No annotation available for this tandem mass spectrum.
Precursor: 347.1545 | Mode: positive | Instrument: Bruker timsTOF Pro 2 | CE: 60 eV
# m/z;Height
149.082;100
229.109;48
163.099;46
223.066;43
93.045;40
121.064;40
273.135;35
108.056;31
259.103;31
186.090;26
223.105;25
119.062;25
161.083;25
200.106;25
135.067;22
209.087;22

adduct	[M+H]+
precursor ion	C17H23N4O2S+
formula	C17H22N4O2S
rdbe	9
groups	aniline nitrogen; thioether; morpholine; furan; pyrimidine
smiles	Cc1ccc(C2CN(c3cc(N4CCSCC4)ncn3)CCO2)o1
